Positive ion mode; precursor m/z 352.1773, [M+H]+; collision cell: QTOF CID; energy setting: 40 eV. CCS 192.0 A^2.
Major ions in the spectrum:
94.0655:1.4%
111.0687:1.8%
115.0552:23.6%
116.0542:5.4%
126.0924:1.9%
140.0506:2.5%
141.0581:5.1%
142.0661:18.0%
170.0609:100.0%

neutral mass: 351.1695
formula: C19H21N5O2
fragments: 170.0609 C11H8NO+; 142.0661 C10H8N+; 141.0581 C10H7N+; 115.0552 C9H7+
groups: amide; methoxy; nitrile; benzene ring; pyrrolidine
smiles: COC1CN(C(=O)c2ccc(C3(C#N)CC3)cc2)CC1c1cn(C)nn1
